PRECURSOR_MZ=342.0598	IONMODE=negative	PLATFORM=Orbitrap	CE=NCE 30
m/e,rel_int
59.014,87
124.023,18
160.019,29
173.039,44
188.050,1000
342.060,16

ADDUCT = [M-H]-
NEUTRAL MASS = 343.0660
FORMULA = C13H17N3O4S2
DIAGNOSTIC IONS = 59.014 = acetate or sugar cross-ring ion
RDBE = 7
SMILES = CCn1cc(S(=O)(=O)NC(CC(=O)O)c2ccsc2)nc1C
